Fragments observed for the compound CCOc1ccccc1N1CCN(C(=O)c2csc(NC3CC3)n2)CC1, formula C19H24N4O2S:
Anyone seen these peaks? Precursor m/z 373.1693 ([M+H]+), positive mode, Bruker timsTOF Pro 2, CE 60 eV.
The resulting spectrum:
dominant (>30%): [88.0220	167.0278]
intermediate (5-30%): [120.0448	139.0331	157.0531	166.0438	185.0386]
minor (<5%): [73.0117	93.0450	111.0014	112.0220	236.0854]
